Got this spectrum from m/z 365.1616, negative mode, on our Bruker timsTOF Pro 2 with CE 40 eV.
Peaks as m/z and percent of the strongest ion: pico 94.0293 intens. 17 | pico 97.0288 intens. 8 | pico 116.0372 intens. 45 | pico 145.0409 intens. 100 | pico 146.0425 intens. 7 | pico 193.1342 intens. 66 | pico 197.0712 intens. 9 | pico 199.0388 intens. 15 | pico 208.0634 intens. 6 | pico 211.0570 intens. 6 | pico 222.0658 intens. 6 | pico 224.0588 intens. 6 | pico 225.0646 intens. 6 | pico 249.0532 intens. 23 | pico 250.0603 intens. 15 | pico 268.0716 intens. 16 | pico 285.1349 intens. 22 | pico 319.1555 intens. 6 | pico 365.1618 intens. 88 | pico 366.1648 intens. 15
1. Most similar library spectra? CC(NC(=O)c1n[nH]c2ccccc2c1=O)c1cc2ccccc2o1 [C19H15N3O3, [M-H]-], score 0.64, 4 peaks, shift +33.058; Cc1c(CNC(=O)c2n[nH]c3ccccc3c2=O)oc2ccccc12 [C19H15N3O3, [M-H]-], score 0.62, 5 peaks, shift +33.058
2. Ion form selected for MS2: [M-H]-
3. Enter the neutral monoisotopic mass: 366.1692
4. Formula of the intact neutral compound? C20H22N4O3
5. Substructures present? amide; tertiary amine; benzene ring; piperidine; furan
6. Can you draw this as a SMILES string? CN1CCC(N(Cc2ccco2)C(=O)c2n[nH]c3ccccc3c2=O)CC1
